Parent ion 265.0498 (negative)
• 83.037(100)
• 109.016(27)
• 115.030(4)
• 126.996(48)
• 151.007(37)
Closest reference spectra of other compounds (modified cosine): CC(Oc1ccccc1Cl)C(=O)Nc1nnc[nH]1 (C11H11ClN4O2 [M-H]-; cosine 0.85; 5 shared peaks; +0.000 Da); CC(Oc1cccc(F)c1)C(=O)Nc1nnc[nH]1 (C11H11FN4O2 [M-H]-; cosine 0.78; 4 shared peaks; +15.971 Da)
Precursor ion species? [M-H]-
Determine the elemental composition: C11H11ClN4O2
Which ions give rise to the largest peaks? 126.996 C6H4ClO-, 109.016 C3HN4O-, 83.037 C2H3N4-
Calc. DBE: 8
Annotation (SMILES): CC(Oc1cccc(Cl)c1)C(=O)Nc1nnc[nH]1
Which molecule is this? 2-(3-chlorophenoxy)-N-(4H-1,2,4-triazol-3-yl)propanamide
Instrument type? Bruker timsTOF Pro 2
Which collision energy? 60 eV
Collision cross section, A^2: 159.9
